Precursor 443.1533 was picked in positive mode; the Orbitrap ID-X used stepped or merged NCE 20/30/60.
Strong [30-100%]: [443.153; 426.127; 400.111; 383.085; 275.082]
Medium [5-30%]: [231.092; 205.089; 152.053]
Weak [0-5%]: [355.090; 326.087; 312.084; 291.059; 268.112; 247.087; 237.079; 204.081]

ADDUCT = [M+H]+
NEUTRAL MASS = 442.1463
PRECURSOR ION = C25H23N4O2S+
FRAGMENTS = 426.127 C25H20N3O2S+; 400.111 C23H18N3O2S+; 383.085 C23H15N2O2S+; 205.089 C15H11N+; 152.053 C8H10NS+
NEUTRAL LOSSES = H3N (ammonia) to 426.127
FORMULA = C25H22N4O2S
RDBE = 17
GROUPS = amide; tertiary amine; benzene ring; pyridine; thiophene
SMILES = CN1CCc2c(sc(NC(=O)c3cc(-c4ccccc4)nc4ccccc34)c2C(N)=O)C1
